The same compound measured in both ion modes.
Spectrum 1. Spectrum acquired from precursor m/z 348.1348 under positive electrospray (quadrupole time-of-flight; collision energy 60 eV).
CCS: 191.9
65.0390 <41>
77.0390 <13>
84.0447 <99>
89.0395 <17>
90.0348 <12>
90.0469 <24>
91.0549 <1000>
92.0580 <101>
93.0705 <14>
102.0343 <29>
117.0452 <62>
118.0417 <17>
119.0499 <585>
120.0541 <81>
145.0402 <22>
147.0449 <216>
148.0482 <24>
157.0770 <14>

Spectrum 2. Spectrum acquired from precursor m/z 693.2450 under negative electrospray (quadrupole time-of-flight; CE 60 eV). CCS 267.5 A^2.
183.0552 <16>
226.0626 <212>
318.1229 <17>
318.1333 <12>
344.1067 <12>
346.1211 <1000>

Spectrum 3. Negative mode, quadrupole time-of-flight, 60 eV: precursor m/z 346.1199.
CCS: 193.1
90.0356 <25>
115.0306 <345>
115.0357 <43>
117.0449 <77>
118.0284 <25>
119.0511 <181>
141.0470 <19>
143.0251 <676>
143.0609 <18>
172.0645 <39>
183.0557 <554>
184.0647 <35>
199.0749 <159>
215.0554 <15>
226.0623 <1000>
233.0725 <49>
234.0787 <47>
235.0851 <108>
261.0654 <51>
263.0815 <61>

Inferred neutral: 347.1275 from 348.1348 as [M+H]+; 347.1261 from 693.2450 as [2M-H]-; 347.1272 from 346.1199 as [M-H]-
Candidate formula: C20H17N3O3. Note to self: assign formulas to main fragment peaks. from the [M-H]- precursor, 226.0623 C12H8N3O2-; 184.0647 C11H8N2O-; 183.0557 C11H7N2O-; 172.0645 C10H8N2O-; 119.0511 C8H7O-. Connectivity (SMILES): c1ccc(NC(=O)c2ccc3c(c2)COC3)cc1-c1nc(C)cc(=O)[nH]1. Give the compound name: N-[3-(4-methyl-6-oxo-1,6-dihydropyrimidin-2-yl)phenyl]-1,3-dihydro-2-benzofuran-5-carboxamide.
